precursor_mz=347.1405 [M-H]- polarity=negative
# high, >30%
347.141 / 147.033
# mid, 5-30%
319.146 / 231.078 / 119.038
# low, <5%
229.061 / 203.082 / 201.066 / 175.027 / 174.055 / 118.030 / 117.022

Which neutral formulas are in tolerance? C21H20N2O3 (+1.1 ppm), C16H21ClN6O (+3.6 ppm), C13H24F4N2O2S (-4.8 ppm), C17H16N8O (+8.8 ppm); 69 CHNOPSFCl formulas within 10 ppm
Q: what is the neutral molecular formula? C21H20N2O3
Resolved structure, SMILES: O=C1COc2ccc(C(=O)N(C3CC3)C3CCc4ccccc43)cc2N1
Name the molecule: N-cyclopropyl-N-(2,3-dihydro-1H-inden-1-yl)-3-oxo-3,4-dihydro-2H-1,4-benzoxazine-6-carboxamide
MS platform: Bruker timsTOF Pro 2
CE: stepped 20/40/60 eV
Collision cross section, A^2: 191.0
